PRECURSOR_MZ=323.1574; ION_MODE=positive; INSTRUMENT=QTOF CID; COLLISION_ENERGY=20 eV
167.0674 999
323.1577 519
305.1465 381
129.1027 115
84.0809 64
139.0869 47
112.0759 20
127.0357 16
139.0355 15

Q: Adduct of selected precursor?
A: [M+H]+
Q: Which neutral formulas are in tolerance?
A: C14H21F3N2O3 (-0.9 ppm), C17H20F2N2O2 (+2.6 ppm), C17H23FN2OS (-4.3 ppm), C20H19FN2O (+6.2 ppm), C19H27ClS (-6.4 ppm); 38 CHNOPSFCl formulas within 10 ppm
Q: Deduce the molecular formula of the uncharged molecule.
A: C17H20F2N2O2
Q: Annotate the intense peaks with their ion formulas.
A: 305.1465 C17H19F2N2O+; 167.0674 C10H9F2+; 129.1027 C6H13N2O+
Q: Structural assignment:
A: O=C1NCCCCC1NC(=O)C1(c2ccc(F)cc2F)CCC1
